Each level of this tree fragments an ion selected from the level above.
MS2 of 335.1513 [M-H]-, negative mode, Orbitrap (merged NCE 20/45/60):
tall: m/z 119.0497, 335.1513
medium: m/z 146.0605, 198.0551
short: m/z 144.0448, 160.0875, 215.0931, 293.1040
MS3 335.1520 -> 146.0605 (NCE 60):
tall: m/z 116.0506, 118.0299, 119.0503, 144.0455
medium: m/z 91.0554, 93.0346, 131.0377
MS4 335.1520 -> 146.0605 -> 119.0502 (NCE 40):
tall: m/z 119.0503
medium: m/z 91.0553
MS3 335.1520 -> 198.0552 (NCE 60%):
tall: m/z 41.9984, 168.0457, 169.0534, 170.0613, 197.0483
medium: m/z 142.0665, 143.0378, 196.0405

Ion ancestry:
C19H19N4O2- -(C10H11N3O)-> C9H8NO- -(CHN)-> C8H7O-
Q: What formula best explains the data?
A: C19H20N4O2
Q: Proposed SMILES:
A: CC(C)n1ncc2cc(C(=O)N3CCc4ccc(O)cc4C3)cnc21
